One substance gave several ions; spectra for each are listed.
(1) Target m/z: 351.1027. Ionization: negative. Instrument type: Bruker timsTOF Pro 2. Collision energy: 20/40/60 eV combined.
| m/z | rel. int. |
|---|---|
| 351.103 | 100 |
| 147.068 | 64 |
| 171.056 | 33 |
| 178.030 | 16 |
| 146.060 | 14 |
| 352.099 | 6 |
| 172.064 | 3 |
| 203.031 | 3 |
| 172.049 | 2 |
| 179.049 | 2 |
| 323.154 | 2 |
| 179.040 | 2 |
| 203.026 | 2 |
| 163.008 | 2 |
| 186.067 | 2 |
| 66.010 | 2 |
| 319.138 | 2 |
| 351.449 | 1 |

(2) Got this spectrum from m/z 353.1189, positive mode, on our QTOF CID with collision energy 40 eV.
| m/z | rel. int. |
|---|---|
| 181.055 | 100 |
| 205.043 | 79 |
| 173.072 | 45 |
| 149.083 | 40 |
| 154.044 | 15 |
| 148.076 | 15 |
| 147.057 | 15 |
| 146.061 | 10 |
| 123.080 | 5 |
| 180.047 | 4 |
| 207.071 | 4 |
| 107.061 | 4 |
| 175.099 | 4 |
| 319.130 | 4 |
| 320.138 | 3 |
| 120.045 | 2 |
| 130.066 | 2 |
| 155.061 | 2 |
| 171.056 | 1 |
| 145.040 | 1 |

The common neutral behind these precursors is 352.1100 from 351.1027 as [M-H]-, 352.1116 from 353.1189 as [M+H]+.
formula	C17H16N6OS
fragments	from the [M-H]- precursor, 171.056 C10H7N2O-; 147.068 C7H7N4-
smiles	Cc1cc(C)n2nc(SC(C)c3nc4ccccc4c(=O)[nH]3)nc2n1
